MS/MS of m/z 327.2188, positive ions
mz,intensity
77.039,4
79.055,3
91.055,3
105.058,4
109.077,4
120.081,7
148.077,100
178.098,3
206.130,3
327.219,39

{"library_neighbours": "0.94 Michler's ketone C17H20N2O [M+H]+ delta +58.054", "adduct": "[M+H]+", "candidate_formulas": "C19H26N4O (+2.6 ppm), C18H31ClN2O (-3.0 ppm), C14H32FN2O3P (-5.9 ppm), C18H30O5 (+6.7 ppm), C12H23FN10 (+7.4 ppm); 20 CHNOPSFCl formulas within 10 ppm", "formula": "C19H26N4O", "fragments": "148.077 C9H10NO+, 120.081 C8H10N+, 105.058 C7H7N+", "diagnostic_ions": "77.039 = phenyl", "smiles": "CCn1cc(C2CCN(C(=O)c3ccc(N(C)C)cc3)CC2)cn1", "instrument": "Bruker timsTOF Pro 2", "collision_energy": "stepped 20/40/60 eV", "ccs": "188.5"}
